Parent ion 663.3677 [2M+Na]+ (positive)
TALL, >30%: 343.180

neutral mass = 320.1900
formula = C18H25FN2O2
instrument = Bruker timsTOF Pro 2
collision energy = 20/40/60 eV combined
ccs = 245.4
